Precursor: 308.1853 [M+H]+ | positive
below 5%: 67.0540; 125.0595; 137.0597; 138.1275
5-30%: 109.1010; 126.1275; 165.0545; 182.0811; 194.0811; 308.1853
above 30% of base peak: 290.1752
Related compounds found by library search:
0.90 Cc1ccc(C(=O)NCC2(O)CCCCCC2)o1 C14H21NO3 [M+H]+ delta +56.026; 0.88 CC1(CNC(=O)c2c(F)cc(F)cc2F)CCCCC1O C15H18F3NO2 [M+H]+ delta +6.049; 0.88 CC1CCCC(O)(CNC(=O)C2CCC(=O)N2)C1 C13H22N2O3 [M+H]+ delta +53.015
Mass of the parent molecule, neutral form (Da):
307.1784
Which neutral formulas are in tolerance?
C17H25NO4 (-1.1 ppm), C11H26N5O3P (+2.3 ppm), C10H25N7O2S (-3.3 ppm), C10H22FN7O3 (+3.9 ppm); 9 CHNOPSFCl formulas within 5 ppm
What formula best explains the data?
C17H25NO4
SMILES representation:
COc1cccc(OCC(=O)NCC(O)C2CCCCC2)c1
Instrument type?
Orbitrap ID-X
Which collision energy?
NCE 15%
